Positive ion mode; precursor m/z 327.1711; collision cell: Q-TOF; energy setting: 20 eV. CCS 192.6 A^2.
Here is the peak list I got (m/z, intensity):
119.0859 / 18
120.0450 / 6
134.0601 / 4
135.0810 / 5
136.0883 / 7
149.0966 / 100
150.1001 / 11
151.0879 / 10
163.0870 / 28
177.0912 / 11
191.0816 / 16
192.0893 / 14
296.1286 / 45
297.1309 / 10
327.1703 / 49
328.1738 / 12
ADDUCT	[M+H]+
FORMULA	C19H22N2O3
SMILES	CNC(=O)c1cccc(NC(=O)COc2c(C)ccc(C)c2C)c1
NAME	N-methyl-3-[2-(2,3,6-trimethylphenoxy)acetamido]benzamide
